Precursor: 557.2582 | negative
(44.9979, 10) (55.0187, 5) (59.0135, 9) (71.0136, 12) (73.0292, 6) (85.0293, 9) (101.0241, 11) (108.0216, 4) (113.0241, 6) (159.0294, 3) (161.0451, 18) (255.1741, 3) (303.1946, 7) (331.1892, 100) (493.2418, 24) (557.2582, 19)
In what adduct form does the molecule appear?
[M+HCOO]-
Q: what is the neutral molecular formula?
C26H40O10
How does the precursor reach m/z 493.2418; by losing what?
CH4O3
Identify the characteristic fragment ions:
113.0241 = hexuronic-acid or hexose ring fragment, 59.0135 = acetate or sugar cross-ring ion
Which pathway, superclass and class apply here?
Terpenoids / Diterpenoids / Labdane diterpenoids
Which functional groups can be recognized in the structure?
lactone, alcohol, glycoside
What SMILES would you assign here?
C=C1CCC2C(C)(CO)C(OC3OC(CO)C(O)C(O)C3O)CCC2(C)C1CC=C1C(=O)OCC1O
Name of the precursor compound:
3-O-beta-D-Glucopyranosylandrographolide
MS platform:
Orbitrap ID-X, MSn scans merged into one pseudo-MS2
Energy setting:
merged NCE 20/30/40/60
